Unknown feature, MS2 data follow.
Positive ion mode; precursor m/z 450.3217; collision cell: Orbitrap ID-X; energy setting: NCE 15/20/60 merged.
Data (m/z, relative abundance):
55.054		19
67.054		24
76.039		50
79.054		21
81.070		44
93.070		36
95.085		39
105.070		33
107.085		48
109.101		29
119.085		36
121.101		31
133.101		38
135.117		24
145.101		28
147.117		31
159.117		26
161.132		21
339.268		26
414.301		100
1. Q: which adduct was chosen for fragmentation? [M+H]+
2. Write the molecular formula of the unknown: C26H43NO5
3. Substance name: Glycodeoxycholic acid
4. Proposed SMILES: CC(CCC(=O)NCC(=O)O)C1CCC2C3CCC4CC(O)CCC4(C)C3CC(O)C12C
5. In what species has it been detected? Streptomyces nigra, Caenorhabditis elegans
